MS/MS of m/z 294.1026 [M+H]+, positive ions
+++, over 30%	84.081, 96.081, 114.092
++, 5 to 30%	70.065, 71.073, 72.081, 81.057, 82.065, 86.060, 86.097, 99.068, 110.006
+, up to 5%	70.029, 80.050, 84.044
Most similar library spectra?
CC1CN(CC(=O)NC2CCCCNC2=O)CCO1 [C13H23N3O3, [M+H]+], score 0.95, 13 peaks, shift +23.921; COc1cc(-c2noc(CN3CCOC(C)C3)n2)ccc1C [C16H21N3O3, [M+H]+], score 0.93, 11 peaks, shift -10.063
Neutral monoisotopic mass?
293.0946
Formula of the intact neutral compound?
C12H15N5O2S
Substructure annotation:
amide, morpholine, thiophene
Structure, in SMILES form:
CC1CN(C(=O)Cn2nnc(-c3cccs3)n2)CCO1
Which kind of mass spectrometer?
Bruker timsTOF Pro 2
Which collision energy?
60 eV
Collision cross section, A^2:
170.5
